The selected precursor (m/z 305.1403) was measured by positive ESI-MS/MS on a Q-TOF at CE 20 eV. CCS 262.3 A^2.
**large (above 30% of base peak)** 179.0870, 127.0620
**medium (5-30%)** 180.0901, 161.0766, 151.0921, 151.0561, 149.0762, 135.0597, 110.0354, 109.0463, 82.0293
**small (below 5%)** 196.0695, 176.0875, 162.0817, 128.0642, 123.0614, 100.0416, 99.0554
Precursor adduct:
[M+H]+
Identify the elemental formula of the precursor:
C15H18FN4O2+
m/z 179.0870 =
C11H12FO+
What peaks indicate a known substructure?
109.0463 = fluorobenzyl
Provide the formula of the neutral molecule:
C15H17FN4O2
Which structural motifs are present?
amide; benzene ring; aryl fluoride
Output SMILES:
Cn1cc(C(=O)NC2(c3ccc(F)cc3)CCOCC2)nn1
Name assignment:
N-[4-(4-fluorophenyl)oxan-4-yl]-1-methyl-1H-1,2,3-triazole-4-carboxamide
